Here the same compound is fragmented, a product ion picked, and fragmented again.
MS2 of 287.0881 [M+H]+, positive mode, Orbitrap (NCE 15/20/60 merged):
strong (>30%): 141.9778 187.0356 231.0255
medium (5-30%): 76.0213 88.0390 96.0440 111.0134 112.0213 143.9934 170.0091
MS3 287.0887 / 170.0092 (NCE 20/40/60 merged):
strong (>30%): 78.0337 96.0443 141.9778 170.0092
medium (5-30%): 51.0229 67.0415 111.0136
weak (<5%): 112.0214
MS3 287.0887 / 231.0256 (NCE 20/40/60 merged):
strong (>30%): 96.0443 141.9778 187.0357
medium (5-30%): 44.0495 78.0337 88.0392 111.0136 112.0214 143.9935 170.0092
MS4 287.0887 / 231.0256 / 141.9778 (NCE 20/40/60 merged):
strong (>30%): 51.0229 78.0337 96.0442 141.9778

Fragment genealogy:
C12H19N2O2S2+, minus C5H11NO2 gives C7H8NS2+
C12H19N2O2S2+, minus C4H8 gives C8H11N2O2S2+, minus C3H7NO2 gives C5H4NS2+
So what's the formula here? C12H18N2O2S2
Any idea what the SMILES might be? CC(C)(C)OC(=O)NCCSSc1ccccn1
